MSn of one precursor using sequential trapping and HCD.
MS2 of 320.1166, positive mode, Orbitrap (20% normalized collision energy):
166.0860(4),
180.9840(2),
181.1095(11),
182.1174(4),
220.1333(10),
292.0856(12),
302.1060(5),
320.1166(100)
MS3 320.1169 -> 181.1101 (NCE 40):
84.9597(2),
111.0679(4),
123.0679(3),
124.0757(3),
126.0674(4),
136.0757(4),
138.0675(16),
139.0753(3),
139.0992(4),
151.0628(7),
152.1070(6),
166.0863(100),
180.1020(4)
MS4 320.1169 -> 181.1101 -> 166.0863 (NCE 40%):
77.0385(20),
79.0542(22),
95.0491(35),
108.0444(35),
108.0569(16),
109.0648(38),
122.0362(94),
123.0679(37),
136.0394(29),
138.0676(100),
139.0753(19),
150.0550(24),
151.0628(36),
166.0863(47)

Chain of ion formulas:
C13H22NO6S+ -(C3H7O4S)-> C10H15NO2+ -(CH3)-> C9H12NO2+
Which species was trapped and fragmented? [M+H]+
Molecular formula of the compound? C13H21NO6S
Structure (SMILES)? c1(N(CC)CC(O)CS(=O)(=O)O)cc(OC)cc(OC)c1
Q: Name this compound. DAOS
